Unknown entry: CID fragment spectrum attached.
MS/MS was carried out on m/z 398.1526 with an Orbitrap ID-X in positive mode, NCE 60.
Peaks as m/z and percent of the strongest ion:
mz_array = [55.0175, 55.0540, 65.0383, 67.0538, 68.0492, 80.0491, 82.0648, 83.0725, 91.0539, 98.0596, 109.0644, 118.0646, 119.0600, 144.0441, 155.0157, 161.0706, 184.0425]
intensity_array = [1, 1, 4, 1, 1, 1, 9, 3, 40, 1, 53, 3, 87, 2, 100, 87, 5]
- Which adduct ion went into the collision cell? [M+H]+
- Determine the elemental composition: C21H23N3O3S
- SMILES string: Cc1ccc(S(=O)(=O)N2CCC(n3cnc4ccc(C)cc4c3=O)CC2)cc1
- Identify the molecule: 6-METHYL-3-[1-(4-METHYLBENZENESULFONYL)PIPERIDIN-4-YL]-3,4-DIHYDROQUINAZOLIN-4-ONE
